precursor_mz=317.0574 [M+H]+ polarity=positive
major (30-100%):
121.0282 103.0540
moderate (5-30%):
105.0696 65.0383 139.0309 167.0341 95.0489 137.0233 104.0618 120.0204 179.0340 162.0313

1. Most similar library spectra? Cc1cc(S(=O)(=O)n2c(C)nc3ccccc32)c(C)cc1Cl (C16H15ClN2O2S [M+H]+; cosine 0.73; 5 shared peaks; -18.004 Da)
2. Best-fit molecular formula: C17H13ClO4
3. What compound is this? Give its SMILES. Cc1cc(Oc2coc3cc(O)ccc3c2=O)cc(C)c1Cl
4. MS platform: Orbitrap ID-X
5. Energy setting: 60% (normalized)
